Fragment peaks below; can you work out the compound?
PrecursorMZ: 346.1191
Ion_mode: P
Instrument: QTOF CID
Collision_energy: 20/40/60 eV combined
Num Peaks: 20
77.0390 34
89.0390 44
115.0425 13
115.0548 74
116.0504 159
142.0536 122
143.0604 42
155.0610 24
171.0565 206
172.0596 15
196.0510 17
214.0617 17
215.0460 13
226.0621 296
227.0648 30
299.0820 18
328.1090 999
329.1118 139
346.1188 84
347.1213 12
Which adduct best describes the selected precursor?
[M+H]+
Fragment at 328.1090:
C20H14N3O2+
Losses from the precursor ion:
H2O (water) to 328.1090
Suggest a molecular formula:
C20H15N3O3
Tentative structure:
O=C(O)c1cc(C(=O)NCC#Cc2ccccc2)n(-c2ccccc2)n1
